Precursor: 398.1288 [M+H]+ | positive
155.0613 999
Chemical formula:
C19H19N5O3S
Assign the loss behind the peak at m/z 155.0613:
C9H13N3O3S
Key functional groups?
nitrile, sulfonamide, pyridine, pyrimidine
What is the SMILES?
CCS(=O)(=O)N1CCc2c(ncn(Cc3cn4ccccc4c3C#N)c2=O)C1
Record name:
2-{[7-(ethanesulfonyl)-4-oxo-3H,4H,5H,6H,7H,8H-pyrido[3,4-d]pyrimidin-3-yl]methyl}indolizine-1-carbonitrile
Instrument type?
Bruker timsTOF Pro 2
Collision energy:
40 eV
Collision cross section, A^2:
194.2
